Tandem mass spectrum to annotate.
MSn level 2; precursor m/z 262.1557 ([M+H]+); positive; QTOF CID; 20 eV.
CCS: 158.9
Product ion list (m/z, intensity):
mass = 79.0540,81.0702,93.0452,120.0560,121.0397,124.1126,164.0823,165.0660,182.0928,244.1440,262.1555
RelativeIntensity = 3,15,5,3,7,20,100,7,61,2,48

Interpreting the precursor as [M+H]+ gives M = 262.1557 - 1.0073, i.e. 261.1484 Da.
10 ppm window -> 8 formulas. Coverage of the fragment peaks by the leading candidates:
C14H19N3O2 +2.7 ppm, 98%
C9H20ClN7 +5.9 ppm, 62%
C7H16FN9O +8.6 ppm, 53%
m/z 244.1440 is explained by C14H19N3O2 as C14H18N3O+; no subformula of C9H20ClN7 matches it.
Top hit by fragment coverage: C14H19N3O2 [+2.7 ppm, RDBE 7]
Observed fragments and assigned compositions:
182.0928 C8H12N3O2+, loss of C6H8
164.0823 C8H10N3O+, loss of C6H10O
124.1126 C8H14N+, loss of C6H6N2O2
121.0397 C6H5N2O+, loss of C8H15NO
81.0702 C6H9+, loss of C8H11N3O2
Parts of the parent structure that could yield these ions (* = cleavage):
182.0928 *OCCN(*)C(=O)c1cnc(C)cn1
121.0397 *C(=O)c1cnc(C)cn1
81.0702 *CC1(*)CCCC1
The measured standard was 9-(5-methylpyrazine-2-carbonyl)-6-oxa-9-azaspiro[4.5]decane (C14H19N3O2), SMILES Cc1cnc(C(=O)N2CCOC3(CCCC3)C2)cn1.
